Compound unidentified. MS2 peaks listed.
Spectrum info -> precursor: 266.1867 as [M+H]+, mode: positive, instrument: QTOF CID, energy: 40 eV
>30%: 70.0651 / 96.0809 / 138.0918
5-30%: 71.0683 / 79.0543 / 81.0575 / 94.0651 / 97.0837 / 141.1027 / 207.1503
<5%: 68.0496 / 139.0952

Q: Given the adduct [M+H]+, what is the neutral mass? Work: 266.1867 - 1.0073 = 265.1794 Da.
Note: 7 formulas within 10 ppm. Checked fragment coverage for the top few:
C7H23N9S -1.1 ppm, 73%
C14H23N3O2 +1.5 ppm, 94%
C9H24ClN7 +4.7 ppm, 35%
C7H20FN9O +7.3 ppm, 87%
Selected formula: C14H23N3O2 (error +1.5 ppm, RDBE 5).
Assigned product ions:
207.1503 C12H19N2O+, loss of C2H5NO
141.1027 C7H13N2O+, loss of C7H11NO
138.0918 C8H12NO+, loss of C6H12N2O
96.0809 C6H10N+, loss of C8H14N2O2
94.0651 C6H8N+, loss of C8H16N2O2
81.0575 C5H7N+, loss of C9H17N2O2
70.0651 C4H8N+, loss of C10H16N2O2; pyrrolinium (proline/pyrrolidine immonium)
68.0496 C4H6N+, loss of C10H18N2O2
Candidate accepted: CNC(=O)C1CCCN1Cc1ncc(C(C)(C)C)o1, C14H23N3O2.
